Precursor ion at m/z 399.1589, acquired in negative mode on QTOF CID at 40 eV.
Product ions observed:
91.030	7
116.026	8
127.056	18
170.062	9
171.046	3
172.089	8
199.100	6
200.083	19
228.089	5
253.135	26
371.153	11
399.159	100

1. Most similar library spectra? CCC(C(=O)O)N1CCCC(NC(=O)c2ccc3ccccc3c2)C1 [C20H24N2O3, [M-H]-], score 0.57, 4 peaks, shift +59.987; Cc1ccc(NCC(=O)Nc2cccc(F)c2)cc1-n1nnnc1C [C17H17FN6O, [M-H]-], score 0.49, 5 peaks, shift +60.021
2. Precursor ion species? [M-H]-
3. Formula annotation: C22H20N6O2
4. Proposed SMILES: O=C(NC1CCCN(C(=O)c2cnc3[nH]nnc3c2)C1)c1ccc2ccccc2c1
